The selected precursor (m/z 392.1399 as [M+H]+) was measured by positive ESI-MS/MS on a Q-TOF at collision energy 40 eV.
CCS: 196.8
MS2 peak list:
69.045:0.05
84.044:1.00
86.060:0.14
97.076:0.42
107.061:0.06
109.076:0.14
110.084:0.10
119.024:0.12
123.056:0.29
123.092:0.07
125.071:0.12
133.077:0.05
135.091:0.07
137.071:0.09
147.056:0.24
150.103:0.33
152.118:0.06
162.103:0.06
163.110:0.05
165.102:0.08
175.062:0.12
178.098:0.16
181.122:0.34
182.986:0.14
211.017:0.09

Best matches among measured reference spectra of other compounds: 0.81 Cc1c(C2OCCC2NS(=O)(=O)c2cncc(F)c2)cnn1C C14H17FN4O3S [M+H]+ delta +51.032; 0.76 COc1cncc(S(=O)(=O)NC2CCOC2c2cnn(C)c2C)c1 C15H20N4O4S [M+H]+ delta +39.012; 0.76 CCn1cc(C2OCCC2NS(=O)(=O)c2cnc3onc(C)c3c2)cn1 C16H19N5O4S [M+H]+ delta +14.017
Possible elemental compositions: C17H21N5O4S (+3.1 ppm), C19H19F2N3O4 (-4.4 ppm), C14H31ClNO5PS (-5.8 ppm), C17H24ClF2N3OS (+7.6 ppm); 126 CHNOPSFCl formulas within 10 ppm
What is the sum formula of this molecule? C17H21N5O4S
Can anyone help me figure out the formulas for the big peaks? 178.098 C9H12N3O+, 150.103 C8H12N3+, 147.056 C8H7N2O+, 123.056 C6H7N2O+, 109.076 C6H9N2+, 97.076 C5H9N2+, 86.060 C4H8NO+, 84.044 C4H6NO+
rdbe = 10
Predicted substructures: sulfonamide, pyridine, pyrazole
Annotation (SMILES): CCc1noc2ncc(S(=O)(=O)NC3CCOC3c3cnn(CC)c3)cc12
